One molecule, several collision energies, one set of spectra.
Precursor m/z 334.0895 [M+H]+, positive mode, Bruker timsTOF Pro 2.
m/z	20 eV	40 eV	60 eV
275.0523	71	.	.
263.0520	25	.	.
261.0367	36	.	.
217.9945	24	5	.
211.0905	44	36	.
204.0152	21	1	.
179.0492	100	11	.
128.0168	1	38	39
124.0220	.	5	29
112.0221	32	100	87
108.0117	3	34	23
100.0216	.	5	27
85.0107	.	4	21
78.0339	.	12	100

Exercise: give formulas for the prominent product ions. 275.0523 C10H15N2O3S2+, 263.0520 C9H15N2O3S2+, 261.0367 C9H13N2O3S2+, 217.9945 C7H8NO3S2+, 204.0152 C7H10NO2S2+, 179.0492 C5H11N2O3S+, 124.0220 C6H6NS+, 112.0221 C5H6NS+
MolecularFormula: C12H19N3O4S2
Structure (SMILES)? CC(=O)NCc1ccc(S(=O)(=O)N(C)CC(=O)N(C)C)s1
